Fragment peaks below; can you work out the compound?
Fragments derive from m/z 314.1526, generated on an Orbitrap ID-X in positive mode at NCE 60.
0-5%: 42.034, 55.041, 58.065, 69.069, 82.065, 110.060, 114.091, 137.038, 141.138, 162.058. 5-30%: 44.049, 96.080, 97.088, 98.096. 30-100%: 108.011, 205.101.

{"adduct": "[M+H]+", "formula": "C14H23N3O3S", "smiles": "Cc1cccnc1OCC1CCN(S(=O)(=O)N(C)C)CC1"}
